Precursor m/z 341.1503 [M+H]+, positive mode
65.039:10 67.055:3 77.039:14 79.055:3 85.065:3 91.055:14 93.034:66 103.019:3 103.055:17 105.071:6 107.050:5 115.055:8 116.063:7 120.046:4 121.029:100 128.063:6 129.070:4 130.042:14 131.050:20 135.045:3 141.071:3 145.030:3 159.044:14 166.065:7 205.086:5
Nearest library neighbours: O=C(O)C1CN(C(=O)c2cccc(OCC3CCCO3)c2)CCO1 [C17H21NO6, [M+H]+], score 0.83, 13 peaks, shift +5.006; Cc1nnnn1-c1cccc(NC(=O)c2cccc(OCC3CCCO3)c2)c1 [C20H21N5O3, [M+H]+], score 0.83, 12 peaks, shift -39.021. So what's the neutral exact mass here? 340.1423. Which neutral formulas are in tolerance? C19H26ClFS (+0.7 ppm), C19H20N2O4 (+2.1 ppm), C15H24F3O3P (+4.4 ppm), C13H21N6O3P (+5.1 ppm), C16H21F5O2 (-9.3 ppm); 61 CHNOPSFCl formulas within 10 ppm. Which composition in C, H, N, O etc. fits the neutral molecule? C19H20N2O4. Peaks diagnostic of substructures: 77.039 = phenyl. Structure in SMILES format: NC(=O)c1cccc(NC(=O)c2cccc(OCC3CCCO3)c2)c1. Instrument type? Bruker timsTOF Pro 2. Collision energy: 60 eV. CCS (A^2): 180.5.
